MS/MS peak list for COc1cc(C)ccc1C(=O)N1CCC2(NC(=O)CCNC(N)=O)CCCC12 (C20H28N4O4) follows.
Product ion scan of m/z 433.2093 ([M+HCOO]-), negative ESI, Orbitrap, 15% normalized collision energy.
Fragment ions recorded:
41.998/0.15 [CNO-] 44.998/0.34 327.171/0.05 [C19H23N2O3-] 344.198/0.37 [C19H26N3O3-] 387.204/1.00 [C20H27N4O4-] 433.209/0.09
